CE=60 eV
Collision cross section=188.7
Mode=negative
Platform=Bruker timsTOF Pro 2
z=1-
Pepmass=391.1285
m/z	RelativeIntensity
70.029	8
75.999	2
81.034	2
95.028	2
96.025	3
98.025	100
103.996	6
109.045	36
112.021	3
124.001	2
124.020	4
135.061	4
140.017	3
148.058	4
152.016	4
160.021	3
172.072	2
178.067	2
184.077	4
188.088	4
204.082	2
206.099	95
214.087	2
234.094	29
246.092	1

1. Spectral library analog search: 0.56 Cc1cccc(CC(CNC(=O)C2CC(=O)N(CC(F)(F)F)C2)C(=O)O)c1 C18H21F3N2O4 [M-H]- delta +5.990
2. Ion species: [M+HCOO]-
3. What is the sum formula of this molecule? C16H18F4N2O2
4. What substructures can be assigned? amide; lactam; benzene ring; trifluoromethyl; aryl fluoride
5. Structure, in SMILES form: O=C(NCCCc1cccc(F)c1)C1CC(=O)N(CC(F)(F)F)C1
